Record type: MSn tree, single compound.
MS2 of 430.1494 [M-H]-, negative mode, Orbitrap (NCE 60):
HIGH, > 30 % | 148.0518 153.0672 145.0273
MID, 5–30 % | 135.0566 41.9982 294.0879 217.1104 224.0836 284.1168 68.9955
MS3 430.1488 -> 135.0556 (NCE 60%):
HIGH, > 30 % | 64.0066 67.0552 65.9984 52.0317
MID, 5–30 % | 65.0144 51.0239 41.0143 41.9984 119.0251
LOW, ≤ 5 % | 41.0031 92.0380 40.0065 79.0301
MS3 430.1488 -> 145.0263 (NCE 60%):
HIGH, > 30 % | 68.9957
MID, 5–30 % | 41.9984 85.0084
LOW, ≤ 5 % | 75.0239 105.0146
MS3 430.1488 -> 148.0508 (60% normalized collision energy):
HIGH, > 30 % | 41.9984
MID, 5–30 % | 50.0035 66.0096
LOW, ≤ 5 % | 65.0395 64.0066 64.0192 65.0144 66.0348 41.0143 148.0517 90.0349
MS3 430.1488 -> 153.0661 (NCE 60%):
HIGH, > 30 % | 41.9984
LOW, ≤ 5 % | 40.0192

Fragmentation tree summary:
C21H19F3N5O2- -(C14H12F3N3O)-> C7H7N2O-
C21H19F3N5O2- -(C14H15N5O2)-> C7H4F3-
C21H19F3N5O2- -(C14H13F3N2O)-> C7H6N3O-
State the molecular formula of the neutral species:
C21H20F3N5O2
Report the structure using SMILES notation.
CC(C)c1cc(=O)nc(-n2nc(C3CC3)cc2NC(=O)c2ccccc2C(F)(F)F)[nH]1
